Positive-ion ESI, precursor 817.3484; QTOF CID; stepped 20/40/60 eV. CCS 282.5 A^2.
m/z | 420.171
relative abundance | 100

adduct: [2M+Na]+
neutral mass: 397.1802
formula: C22H24FN3O3
smiles: COc1ccc(C(=O)NCCc2nc3cc(F)ccc3n2C)c(OCC2CC2)c1
